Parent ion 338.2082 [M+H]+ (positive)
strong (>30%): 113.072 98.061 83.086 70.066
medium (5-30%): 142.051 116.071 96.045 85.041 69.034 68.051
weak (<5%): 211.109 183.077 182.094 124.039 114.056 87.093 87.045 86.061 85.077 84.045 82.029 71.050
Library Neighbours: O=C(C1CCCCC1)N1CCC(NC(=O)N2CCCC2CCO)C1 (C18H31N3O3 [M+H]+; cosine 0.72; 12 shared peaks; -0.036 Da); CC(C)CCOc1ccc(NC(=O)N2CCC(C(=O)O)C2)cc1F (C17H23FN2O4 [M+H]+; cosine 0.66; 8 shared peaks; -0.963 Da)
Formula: C17H27N3O4
Rdbe: 6
Smiles: O=C(O)C1CCN(C(=O)NC2CCN(C(=O)C3CCCCC3)C2)C1
Name: 1-[(1-cyclohexanecarbonylpyrrolidin-3-yl)carbamoyl]pyrrolidine-3-carboxylic acid
Instrument: Bruker timsTOF Pro 2
Collision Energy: 60 eV
Ccs: 182.2
